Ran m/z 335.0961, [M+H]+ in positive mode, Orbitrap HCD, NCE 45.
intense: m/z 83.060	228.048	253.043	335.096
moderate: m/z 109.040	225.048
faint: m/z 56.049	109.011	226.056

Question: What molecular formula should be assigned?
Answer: C18H14N4OS
Question: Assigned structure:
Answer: Cn1nccc1C(=O)Nc1ccc(-c2nc3ccccc3s2)cc1
